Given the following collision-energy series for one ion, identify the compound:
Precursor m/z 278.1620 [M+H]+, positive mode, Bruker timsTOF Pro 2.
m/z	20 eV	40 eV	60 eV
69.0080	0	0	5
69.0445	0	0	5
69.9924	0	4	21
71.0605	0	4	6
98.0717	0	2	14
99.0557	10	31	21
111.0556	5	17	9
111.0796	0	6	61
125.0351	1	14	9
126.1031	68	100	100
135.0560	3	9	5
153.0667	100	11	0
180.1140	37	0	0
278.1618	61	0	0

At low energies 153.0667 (C7H9N2O2+) dominates the spectrum; 126.1031 (C6H12N3+) does so at high energies.
- Formula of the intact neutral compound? C13H19N5O2
- SMILES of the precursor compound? CCc1nc(CC)n(CCC(=O)Nc2cc(C)on2)n1
